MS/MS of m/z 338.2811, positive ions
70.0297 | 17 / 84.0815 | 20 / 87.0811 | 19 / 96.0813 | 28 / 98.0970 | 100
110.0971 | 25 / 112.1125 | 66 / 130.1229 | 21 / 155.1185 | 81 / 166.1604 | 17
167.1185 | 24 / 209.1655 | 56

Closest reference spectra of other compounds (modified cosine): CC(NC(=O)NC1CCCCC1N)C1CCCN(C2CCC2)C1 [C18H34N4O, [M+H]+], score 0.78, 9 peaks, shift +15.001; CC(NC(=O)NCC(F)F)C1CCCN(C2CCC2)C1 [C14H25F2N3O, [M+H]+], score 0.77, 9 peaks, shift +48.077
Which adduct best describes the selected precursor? [M+H]+
Formula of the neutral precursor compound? C19H35N3O2
Notable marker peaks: 84.0815 = tetrahydropyridinium (piperidine type)
How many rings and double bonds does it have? 4
Propose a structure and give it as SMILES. CCC1(C)CN(C(=O)NC(C)C2CCCN(C3CCC3)C2)CCO1
MS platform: Bruker timsTOF Pro 2
Which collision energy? 60 eV
Collision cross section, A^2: 190.1
